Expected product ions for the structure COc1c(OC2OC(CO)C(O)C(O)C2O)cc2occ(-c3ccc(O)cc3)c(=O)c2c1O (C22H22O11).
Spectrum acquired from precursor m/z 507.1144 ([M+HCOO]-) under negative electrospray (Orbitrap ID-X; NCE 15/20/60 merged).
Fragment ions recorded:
picco 240.0425 int. 0.06 "C14H8O4-"
picco 255.0299 int. 0.12 "C14H7O5-"
picco 283.0249 int. 1.00 "C15H7O6-"
picco 284.0328 int. 0.53 "C15H8O6-"
picco 298.0483 int. 0.21 "C16H10O6-"
picco 299.0554 int. 0.35 "C16H11O6-"
picco 461.1087 int. 0.54 "C22H21O11-"
